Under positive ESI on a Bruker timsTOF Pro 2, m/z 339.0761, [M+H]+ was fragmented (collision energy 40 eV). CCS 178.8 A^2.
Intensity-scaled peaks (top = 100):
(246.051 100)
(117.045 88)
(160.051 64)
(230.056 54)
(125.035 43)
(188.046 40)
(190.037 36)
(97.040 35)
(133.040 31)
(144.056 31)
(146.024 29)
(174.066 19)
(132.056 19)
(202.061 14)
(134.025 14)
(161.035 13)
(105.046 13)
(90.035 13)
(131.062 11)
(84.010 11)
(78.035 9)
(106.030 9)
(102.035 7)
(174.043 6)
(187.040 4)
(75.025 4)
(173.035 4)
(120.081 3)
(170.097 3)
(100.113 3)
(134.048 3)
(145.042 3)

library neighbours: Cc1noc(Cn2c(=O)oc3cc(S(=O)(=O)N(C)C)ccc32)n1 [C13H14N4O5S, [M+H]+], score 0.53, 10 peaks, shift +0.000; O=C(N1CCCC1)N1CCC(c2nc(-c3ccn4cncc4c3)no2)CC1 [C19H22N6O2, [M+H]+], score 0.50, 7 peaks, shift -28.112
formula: C13H14N4O5S
groups: sulfonamide, benzene ring
smiles: Cc1nc(Cn2c(=O)oc3cc(S(=O)(=O)N(C)C)ccc32)no1
